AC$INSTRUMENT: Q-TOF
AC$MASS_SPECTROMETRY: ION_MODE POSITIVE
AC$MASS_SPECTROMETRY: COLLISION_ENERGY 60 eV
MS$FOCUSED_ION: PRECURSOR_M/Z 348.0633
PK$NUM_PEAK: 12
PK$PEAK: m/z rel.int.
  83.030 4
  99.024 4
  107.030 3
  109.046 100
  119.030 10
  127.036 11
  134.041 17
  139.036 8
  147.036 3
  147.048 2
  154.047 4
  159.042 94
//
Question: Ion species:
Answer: [M+H]+
Question: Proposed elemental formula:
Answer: C13H12F3N3O3S
Question: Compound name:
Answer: N-(5-cyclopropyl-1,2,4-oxadiazol-3-yl)-1-[2-(trifluoromethyl)phenyl]methanesulfonamide
Question: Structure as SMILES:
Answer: O=S(=O)(Cc1ccccc1C(F)(F)F)Nc1noc(C2CC2)n1
